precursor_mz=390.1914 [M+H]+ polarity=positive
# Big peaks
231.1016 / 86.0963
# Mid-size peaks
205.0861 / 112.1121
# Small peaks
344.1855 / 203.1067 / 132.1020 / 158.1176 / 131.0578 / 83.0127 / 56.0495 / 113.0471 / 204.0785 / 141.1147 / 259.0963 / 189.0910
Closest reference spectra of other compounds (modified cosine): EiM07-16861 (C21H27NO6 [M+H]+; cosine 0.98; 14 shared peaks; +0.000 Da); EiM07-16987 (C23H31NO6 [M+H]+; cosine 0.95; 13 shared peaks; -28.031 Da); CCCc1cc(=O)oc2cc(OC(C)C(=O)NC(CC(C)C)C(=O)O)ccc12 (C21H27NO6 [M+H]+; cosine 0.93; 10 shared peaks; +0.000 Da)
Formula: C21H27NO6
Determine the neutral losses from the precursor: CH2O2 (formic acid (or H2O + CO)) to 344.1855
Give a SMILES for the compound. Cc1c(C)c2ccc(OC(C)C(=O)NC(CC(C)C)C(=O)O)c(C)c2oc1=O
Instrument: Orbitrap ID-X
CE: 30% (normalized)
